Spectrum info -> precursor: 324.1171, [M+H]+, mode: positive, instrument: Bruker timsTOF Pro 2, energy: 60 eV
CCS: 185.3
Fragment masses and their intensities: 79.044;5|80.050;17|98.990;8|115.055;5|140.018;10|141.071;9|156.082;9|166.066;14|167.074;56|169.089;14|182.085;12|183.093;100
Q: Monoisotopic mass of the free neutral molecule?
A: 323.1092
Q: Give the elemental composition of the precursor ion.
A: C18H18N3OS+
Q: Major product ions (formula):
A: 183.093 C12H11N2+; 169.089 C12H11N+; 167.074 C12H9N+; 166.066 C12H8N+; 80.050 C5H6N+
Q: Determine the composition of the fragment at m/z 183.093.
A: C12H11N2+
Q: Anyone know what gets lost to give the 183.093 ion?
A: C6H7NOS
Q: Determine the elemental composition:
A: C18H17N3OS
Q: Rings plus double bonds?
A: 12
Q: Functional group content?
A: amide, benzene ring, pyridine, thiazole
Q: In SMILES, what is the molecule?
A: Cc1nc(C(=O)NC(c2ccccc2)c2ccncc2)c(C)s1
